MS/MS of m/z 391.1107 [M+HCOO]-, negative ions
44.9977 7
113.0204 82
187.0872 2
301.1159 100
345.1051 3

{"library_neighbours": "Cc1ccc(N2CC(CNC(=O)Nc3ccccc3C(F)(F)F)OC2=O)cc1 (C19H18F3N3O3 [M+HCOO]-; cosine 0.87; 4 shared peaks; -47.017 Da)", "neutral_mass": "346.1129", "formula": "C18H16F2N2O3", "fragments": "301.1159 C17H15F2N2O-; 44.9977 CHO2-", "smiles": "Cc1ccc(N2CC(CNC(=O)c3c(F)cccc3F)OC2=O)cc1", "instrument": "Orbitrap ID-X", "collision_energy": "NCE 20%"}
